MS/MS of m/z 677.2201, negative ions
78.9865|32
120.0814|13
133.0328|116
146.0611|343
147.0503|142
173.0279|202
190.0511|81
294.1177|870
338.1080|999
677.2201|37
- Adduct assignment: [2M-H]-
- Determine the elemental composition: C16H21NO5S
- Peak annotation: 338.1080 C16H20NO5S-; 294.1177 C15H20NO3S-; 173.0279 C7H9O3S-; 147.0503 C6H11O2S-; 146.0611 C9H8NO-
- Sum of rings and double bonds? 7
- Structure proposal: CC(C(=O)O)c1cccc(NC(=O)CS(=O)(=O)C2CCCC2)c1
- Which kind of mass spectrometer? Bruker timsTOF Pro 2
- Which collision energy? 20/40/60 eV combined
- CCS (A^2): 244.4
